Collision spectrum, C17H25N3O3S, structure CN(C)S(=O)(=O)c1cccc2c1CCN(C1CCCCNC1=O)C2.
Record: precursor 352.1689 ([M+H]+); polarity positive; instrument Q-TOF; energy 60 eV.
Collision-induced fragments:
* 84.0811	100 C5H10N+
* 130.0658	54 C9H8N+
* 115.0547	35 C9H7+
* 170.0967	27 C12H12N+
* 86.0968	25 C5H12N+
* 171.1041	18 C12H13N+
* 117.0701	17 C9H9+
* 186.0918	17 C12H12NO+
* 103.0546	13 C8H7+
* 146.0603	12
* 155.0732	11
Ion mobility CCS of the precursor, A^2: 183.7
